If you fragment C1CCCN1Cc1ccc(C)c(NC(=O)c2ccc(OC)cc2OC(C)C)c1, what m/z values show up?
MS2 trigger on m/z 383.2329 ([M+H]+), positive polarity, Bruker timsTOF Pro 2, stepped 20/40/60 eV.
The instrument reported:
strong (>30%): 151.0394 383.2338 193.0867
medium (5-30%): 312.1604 120.0814
weak (<5%): 95.0497 270.1135
Collision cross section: 201.8
